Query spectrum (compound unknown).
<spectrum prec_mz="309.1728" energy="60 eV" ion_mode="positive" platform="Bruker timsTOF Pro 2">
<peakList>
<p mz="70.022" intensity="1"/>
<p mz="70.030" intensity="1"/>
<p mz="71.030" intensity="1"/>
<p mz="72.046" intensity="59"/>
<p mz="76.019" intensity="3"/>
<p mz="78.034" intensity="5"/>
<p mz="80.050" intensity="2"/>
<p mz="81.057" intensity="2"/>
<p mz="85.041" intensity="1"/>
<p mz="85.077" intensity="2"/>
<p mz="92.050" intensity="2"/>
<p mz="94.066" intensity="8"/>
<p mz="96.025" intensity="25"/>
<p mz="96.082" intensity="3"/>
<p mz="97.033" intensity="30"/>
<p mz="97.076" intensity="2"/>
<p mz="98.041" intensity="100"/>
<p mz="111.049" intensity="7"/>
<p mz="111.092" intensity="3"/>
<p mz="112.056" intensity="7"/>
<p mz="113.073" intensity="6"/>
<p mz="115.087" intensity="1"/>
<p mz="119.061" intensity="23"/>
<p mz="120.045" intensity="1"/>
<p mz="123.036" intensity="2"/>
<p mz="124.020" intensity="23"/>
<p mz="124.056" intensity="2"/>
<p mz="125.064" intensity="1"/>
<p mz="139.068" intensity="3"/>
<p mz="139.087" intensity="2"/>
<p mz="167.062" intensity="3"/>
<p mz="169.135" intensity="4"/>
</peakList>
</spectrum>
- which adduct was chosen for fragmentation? [M+H]+
- Neutral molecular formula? C15H21FN4O2
- Structure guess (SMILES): CN(C)C(=O)N1CCN(C(=O)c2ccncc2F)C(C)(C)C1
